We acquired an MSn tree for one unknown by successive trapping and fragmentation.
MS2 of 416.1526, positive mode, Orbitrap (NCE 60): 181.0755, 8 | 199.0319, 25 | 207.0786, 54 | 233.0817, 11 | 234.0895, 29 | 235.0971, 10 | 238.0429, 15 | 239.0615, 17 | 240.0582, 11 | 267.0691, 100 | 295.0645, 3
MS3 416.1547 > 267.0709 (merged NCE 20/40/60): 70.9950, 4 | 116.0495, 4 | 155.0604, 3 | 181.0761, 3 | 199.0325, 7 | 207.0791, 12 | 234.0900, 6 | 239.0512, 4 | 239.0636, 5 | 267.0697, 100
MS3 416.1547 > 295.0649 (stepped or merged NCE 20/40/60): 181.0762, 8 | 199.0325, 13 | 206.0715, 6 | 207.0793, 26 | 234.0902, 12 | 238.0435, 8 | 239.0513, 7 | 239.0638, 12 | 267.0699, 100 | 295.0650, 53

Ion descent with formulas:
C23H22N5OS+ -(C9H11NO)-> C14H11N4S+
C23H22N5OS+ -(C8H11N)-> C15H11N4OS+
Q: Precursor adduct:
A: [M+H]+
Q: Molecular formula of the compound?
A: C23H21N5OS
Q: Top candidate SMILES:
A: N(C(=O)CSc1ccc(-c2ccc(-n3cccn3)cc2)nn1)c1ccc(C)cc1C
